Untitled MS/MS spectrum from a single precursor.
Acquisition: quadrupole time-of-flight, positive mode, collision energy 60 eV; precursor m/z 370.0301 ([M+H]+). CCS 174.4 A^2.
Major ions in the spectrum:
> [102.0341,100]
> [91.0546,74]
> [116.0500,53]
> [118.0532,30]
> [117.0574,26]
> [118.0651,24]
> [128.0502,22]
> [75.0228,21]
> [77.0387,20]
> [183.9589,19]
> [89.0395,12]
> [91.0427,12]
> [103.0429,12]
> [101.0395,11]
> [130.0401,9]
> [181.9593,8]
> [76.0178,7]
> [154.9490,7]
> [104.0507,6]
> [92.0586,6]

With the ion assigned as [M+H]+, the free molecule has mass 370.0301 - 1.0073 = 369.0228.
Allowing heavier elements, C16H12BrN5O fits at +0.8 ppm (RDBE 13).
Main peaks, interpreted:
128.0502 C9H6N+, loss of C7H7BrN4O
118.0651 C8H8N+, loss of C8H5BrN4O
117.0574 C8H7N+, loss of C8H6BrN4O
116.0500 C8H6N+, loss of C8H7BrN4O
102.0341 C7H4N+, loss of C9H9BrN4O
91.0546 C7H7+, loss of C9H6BrN5O
89.0395 C7H5+, loss of C9H8BrN5O
77.0387 C6H5+, loss of C10H8BrN5O; phenyl
75.0228 C6H3+, loss of C10H10BrN5O
Cleavage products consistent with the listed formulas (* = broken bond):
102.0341 *c1cccc(C#N)c1
Annotated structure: 3-{2-[5-(4-bromophenyl)-2H-1,2,3,4-tetrazol-2-yl]ethoxy}benzonitrile (C16H12BrN5O), N#Cc1cccc(OCCn2nnc(-c3ccc(Br)cc3)n2)c1
